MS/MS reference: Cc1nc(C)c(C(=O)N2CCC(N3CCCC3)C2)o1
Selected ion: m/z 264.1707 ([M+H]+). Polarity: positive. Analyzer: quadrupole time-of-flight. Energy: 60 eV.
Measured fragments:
strong (>30%): 96.045 [C5H6NO+]
medium (5-30%): 68.050 [C4H6N+] 84.081 [C5H10N+] 96.082 [C6H10N+] 111.092 [C6H11N2+] 112.100 [C6H12N2+] 124.040 [C6H6NO2+] 124.112 [C8H14N+]
weak (<5%): 70.065 [C4H8N+] 80.050 [C5H6N+] 81.057 [C5H7N+] 82.066 [C5H8N+] 83.074 [C5H9N+] 94.065 [C6H8N+] 98.061 [C5H8NO+] 108.081 [C7H10N+]
CCS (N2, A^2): 161.2
